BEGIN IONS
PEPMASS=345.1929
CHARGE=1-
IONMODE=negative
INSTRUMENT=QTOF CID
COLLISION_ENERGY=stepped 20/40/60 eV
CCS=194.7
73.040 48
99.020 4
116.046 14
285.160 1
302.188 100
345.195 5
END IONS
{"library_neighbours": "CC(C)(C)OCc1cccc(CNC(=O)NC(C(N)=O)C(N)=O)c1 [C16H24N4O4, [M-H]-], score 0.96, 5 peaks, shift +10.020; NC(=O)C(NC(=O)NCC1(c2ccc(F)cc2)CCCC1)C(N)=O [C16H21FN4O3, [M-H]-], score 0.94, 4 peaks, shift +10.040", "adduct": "[M-H]-", "candidate_formulas": "C18H34O2S2 (+0.4 ppm), C18H26N4O3 (-0.9 ppm), C9H28FN8O3P (-1.2 ppm), C11H26N10OS (-2.9 ppm); 27 CHNOPSFCl formulas within 10 ppm", "formula": "C18H26N4O3", "fragments": "302.188 C17H24N3O2-; 116.046 C3H6N3O2-; 99.020 C3H3N2O2-; 73.040 C2H5N2O-", "groups": "amide; urea; benzene ring", "smiles": "Cc1ccccc1C1(CNC(=O)NC(C(N)=O)C(N)=O)CCCCC1"}
